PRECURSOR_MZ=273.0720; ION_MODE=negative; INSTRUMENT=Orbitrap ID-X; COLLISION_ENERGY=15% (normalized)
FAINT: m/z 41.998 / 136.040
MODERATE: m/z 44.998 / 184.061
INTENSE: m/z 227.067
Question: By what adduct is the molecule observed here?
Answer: [M+HCOO]-
Question: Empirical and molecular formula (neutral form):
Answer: C9H12N2O5
Question: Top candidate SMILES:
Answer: O=c1ccn(C2CC(O)C(CO)O2)c(=O)[nH]1
Question: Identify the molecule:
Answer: 2'-DEOXYURIDINE
